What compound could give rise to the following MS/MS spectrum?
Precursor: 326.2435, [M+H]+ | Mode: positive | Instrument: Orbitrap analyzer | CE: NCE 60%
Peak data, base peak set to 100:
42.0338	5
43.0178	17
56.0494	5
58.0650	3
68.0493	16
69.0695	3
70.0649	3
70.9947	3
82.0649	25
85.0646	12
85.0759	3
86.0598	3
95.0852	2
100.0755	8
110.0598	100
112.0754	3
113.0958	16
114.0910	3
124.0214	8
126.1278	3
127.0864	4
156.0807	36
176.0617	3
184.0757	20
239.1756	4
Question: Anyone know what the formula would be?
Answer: C17H31N3O3
Question: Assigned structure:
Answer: CC(NC1CC(=O)N(CCN2CCOCC2)C1)C1(C)CCCO1
